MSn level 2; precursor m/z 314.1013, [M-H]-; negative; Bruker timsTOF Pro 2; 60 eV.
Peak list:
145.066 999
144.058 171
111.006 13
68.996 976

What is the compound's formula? C15H16F3NO3. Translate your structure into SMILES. Cc1cc2cc(C(=O)NCCC(O)C(F)(F)F)oc2cc1C.
